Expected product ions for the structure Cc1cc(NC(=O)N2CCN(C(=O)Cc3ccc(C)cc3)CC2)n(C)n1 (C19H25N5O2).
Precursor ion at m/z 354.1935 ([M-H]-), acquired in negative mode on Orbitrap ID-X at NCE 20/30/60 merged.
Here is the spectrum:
strong (>30%): 217.1342 [C13H17N2O-] 222.1357 [C10H16N5O-] 354.1933 [C19H24N5O2-]
medium (5-30%): 41.9981 [CNO-] 105.0706 [C8H9-] 111.0560 [C5H7N2O-] 131.0497 [C9H7O-]
weak (<5%): 110.0719 [C5H8N3-]
